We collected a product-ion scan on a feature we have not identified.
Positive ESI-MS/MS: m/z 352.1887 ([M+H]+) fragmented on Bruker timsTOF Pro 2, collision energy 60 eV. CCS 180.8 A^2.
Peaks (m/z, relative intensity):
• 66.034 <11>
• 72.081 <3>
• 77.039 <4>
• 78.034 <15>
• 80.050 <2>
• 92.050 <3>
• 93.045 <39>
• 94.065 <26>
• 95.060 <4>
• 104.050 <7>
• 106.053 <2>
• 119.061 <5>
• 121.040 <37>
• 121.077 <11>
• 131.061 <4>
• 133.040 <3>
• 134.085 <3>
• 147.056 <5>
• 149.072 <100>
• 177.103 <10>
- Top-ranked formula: C18H21N7O
- SMILES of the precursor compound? CCN(CC)c1ccc(C(=O)Nc2ccc(C)c(-n3cnnn3)c2)cn1
